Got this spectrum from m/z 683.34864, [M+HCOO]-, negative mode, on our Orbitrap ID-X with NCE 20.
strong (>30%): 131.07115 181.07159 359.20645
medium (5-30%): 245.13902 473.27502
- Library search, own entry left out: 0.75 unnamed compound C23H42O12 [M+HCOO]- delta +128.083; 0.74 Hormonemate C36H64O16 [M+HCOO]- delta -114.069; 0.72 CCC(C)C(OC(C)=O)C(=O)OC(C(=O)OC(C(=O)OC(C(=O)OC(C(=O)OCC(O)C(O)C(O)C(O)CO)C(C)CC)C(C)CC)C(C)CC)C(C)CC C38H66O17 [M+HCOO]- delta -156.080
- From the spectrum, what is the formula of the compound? C30H54O14
- Precursor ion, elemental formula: C31H55O16-
- Neutral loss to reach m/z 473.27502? C7H14O7
- To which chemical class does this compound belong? Peptidomimetics / Depsipeptides
- Which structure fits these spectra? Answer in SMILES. CCC(C)C(O)C(=O)OC(C(=O)OC(C(=O)OC(C(=O)OCC(O)C(O)C(O)C(O)CO)C(C)CC)C(C)CC)C(C)CC
